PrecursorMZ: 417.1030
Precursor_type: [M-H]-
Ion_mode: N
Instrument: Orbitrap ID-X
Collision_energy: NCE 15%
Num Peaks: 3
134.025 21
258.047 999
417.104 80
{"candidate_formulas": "C12H23ClN4O10 (0.0 ppm), C22H18N4O3S (+0.8 ppm), C23H11FN8 (+2.9 ppm); 120 CHNOPSFCl formulas within 5 ppm", "formula": "C22H18N4O3S", "precursor_ion": "C22H17N4O3S-", "name": "N-{4-[(5-PHENYL-1,3,4-OXADIAZOL-2-YL)METHOXY]PHENYL}-2-(PYRIDIN-4-YLSULFANYL)ACETAMIDE", "smiles": "O=C(CSc1ccncc1)Nc1ccc(OCc2nnc(-c3ccccc3)o2)cc1"}
